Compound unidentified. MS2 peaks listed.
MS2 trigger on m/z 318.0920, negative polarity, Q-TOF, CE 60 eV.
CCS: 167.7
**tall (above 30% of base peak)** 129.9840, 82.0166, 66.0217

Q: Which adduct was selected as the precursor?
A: [M-H]-
Q: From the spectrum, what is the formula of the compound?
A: C15H17N3O3S
Q: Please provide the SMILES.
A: O=S(=O)(c1cn[nH]c1)N1CC2(CCOCC2)c2ccccc21
Q: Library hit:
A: 1-(1H-pyrazole-4-sulfonyl)-1,2-dihydrospiro[indole-3,4'-oxane]
